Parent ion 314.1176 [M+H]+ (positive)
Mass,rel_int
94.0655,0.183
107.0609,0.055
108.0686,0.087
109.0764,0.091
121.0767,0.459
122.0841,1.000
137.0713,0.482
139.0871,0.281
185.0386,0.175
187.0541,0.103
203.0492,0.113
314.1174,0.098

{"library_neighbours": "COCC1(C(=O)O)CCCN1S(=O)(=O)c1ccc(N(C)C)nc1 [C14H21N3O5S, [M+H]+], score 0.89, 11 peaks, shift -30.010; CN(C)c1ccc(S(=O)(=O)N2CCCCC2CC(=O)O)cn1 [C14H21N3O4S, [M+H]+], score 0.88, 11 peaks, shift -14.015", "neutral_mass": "313.1096", "candidate_formulas": "C14H15N7S (-2.0 ppm), C13H19N3O4S (+2.2 ppm), C15H17F2NO4 (-7.2 ppm); 45 CHNOPSFCl formulas within 10 ppm", "formula": "C13H19N3O4S", "fragments": "187.0541 C7H11N2O2S+, 185.0386 C7H9N2O2S+, 122.0841 C7H10N2+, 121.0767 C7H9N2+, 94.0655 C6H8N+", "smiles": "CN(C)c1ccc(S(=O)(=O)N2CCCCC2C(=O)O)cn1", "instrument": "Bruker timsTOF Pro 2", "collision_energy": "40 eV", "ccs": "170.2"}
